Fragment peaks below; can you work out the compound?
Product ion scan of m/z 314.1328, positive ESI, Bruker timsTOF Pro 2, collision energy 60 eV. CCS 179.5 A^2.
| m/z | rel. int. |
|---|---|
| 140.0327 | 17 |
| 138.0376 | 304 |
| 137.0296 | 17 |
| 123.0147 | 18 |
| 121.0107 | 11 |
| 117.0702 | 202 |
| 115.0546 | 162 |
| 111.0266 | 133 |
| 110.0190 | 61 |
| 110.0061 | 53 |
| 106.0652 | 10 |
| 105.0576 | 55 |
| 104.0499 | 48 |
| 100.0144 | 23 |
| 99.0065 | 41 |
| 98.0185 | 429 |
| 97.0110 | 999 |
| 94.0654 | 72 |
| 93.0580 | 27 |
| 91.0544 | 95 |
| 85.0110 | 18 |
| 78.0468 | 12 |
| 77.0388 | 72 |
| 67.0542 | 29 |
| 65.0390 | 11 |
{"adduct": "[M+H]+", "formula": "C17H19N3OS", "smiles": "C1(NC(=O)NCc2nc(C3CC3)cs2)Cc2ccccc2C1", "name": "3-[(4-cyclopropyl-1,3-thiazol-2-yl)methyl]-1-(2,3-dihydro-1H-inden-2-yl)urea"}
